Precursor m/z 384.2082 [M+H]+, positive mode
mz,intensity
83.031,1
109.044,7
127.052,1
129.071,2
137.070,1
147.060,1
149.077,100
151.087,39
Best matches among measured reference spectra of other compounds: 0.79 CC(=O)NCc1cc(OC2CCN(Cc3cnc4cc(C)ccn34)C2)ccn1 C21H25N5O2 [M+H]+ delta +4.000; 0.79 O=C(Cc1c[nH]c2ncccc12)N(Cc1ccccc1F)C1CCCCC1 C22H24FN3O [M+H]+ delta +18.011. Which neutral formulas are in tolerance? C22H26FN3O2 (0.0 ppm), C15H31FN3O5P (+6.2 ppm), C11H30N9O2PS (+7.4 ppm); 51 CHNOPSFCl formulas within 10 ppm. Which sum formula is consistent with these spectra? C22H26FN3O2. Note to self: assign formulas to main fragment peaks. 149.077 C10H10F+; 109.044 C7H6F+. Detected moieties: amide, tertiary amine, benzene ring, aryl fluoride. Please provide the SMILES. CCN(CC(=O)Nc1ccc(NC(C)=O)cc1)C1CCCc2ccc(F)cc21. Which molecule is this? N-(4-acetamidophenyl)-2-[ethyl(7-fluoro-1,2,3,4-tetrahydronaphthalen-1-yl)amino]acetamide. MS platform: Bruker timsTOF Pro 2. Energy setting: 40 eV. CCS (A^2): 191.4.
